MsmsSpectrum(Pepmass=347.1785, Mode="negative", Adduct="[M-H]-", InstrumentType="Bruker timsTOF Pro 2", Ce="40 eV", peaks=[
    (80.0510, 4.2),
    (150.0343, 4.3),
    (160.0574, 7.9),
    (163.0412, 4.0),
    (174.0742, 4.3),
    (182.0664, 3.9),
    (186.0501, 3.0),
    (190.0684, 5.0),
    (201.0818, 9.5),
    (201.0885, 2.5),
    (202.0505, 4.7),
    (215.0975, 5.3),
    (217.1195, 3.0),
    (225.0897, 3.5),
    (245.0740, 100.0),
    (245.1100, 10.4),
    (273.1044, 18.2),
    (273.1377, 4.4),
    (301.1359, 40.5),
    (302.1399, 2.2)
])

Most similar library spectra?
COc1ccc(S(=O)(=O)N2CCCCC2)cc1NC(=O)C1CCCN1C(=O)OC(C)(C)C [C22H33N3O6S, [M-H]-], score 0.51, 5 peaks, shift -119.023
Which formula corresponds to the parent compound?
C19H25FN2O3
Which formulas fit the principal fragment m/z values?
301.1359 C17H18FN2O2-, 273.1044 C15H14FN2O2-, 245.1100 C14H14FN2O-, 215.0975 C13H12FN2-, 160.0574 C10H7FN-
Annotated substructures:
ester; amide; tertiary amine; benzene ring; piperidine; aryl fluoride
Propose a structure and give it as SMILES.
O(CC)C(=O)c1ccc(F)c(C)c1NC(=O)C1CCN(C2CC2)CC1
